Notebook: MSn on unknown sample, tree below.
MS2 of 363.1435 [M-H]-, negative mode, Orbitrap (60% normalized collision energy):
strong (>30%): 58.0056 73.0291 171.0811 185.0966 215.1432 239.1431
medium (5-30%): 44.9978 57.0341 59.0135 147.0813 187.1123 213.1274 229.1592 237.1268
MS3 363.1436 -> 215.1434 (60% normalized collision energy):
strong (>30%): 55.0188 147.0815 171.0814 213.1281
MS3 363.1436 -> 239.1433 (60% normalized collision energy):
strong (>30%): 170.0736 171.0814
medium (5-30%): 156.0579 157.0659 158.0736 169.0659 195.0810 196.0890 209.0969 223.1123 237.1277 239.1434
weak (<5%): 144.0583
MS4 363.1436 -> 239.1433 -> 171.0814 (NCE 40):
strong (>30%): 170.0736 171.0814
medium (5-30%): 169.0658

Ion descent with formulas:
C19H23O7- -(C4H4O6)-> C15H19O-
C19H23O7- -(C2H4O6)-> C17H19O- -(C5H8)-> C12H11O-
Q: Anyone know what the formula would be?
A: C19H24O7
Q: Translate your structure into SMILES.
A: C=C1CC23CC1CCC2C12OC(=O)C(C)(C(O)C(O)C1O)C2C3C(=O)O
Q: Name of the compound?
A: Gibberellin A79
